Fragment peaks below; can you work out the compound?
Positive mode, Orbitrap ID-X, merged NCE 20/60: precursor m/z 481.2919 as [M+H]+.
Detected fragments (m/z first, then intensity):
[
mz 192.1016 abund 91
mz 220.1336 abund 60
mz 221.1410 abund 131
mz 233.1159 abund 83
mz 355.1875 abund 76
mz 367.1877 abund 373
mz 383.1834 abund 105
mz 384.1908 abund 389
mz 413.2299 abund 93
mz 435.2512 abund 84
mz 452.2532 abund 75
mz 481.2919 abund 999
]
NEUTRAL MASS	480.2849
PRECURSOR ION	C26H37N6O3+
FORMULA	C26H36N6O3
CLASS	Piperidines / Phenylpiperidines
SMILES	CCOc1cc(N2CCC(O)CC2)ccc1Nc1ncc2c(n1)N(C1CCCC1)CCC(=O)N2C
NAME	Mps1-IN-2
